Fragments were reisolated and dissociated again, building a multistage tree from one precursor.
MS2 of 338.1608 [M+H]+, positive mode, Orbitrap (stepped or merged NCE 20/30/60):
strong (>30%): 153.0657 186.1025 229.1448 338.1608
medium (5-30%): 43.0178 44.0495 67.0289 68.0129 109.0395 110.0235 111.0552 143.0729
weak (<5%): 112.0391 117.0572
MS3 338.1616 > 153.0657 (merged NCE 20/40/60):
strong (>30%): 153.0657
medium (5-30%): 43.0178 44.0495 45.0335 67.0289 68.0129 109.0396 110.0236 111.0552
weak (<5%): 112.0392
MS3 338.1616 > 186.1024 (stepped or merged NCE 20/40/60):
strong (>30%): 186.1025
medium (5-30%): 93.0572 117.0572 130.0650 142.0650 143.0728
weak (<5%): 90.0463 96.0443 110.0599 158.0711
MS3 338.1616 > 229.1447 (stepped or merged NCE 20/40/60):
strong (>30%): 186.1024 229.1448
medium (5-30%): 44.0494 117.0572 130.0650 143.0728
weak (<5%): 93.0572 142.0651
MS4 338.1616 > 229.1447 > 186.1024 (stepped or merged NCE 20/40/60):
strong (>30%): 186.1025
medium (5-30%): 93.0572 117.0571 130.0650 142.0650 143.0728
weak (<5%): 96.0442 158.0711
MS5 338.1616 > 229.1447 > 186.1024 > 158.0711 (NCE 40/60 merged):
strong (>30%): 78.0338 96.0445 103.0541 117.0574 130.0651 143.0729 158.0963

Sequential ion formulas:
C18H20N5O2+ -(C11H11N3)-> C7H9N2O2+
C18H20N5O2+ -(C7H8N2O2)-> C11H12N3+
C18H20N5O2+ -(C5H3NO2)-> C13H17N4+ -(C2H5N)-> C11H12N3+ -(C2H4)-> C9H8N3+
Question: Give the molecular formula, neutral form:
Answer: C18H19N5O2
Question: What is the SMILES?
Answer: Cc1oncc1C(=O)NCCn1nc(-c2ccccn2)cc1C1CC1
